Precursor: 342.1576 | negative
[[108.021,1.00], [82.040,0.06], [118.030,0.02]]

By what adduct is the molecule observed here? [M-H]-
What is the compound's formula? C17H21N5O3
Product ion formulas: 108.021 C4H2N3O-; 82.040 C3H4N3-
Which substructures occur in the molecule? alcohol, methoxy, nitrile, urea, benzene ring, pyrazole
Top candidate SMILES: O=C(Nc1ccn(CCC#N)n1)N(CCO)Cc1ccccc1OC
Identified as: 3-[1-(2-cyanoethyl)-1H-pyrazol-3-yl]-1-(2-hydroxyethyl)-1-[(2-methoxyphenyl)methyl]urea
Instrument: Bruker timsTOF Pro 2
Collision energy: 40 eV
CCS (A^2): 191.3
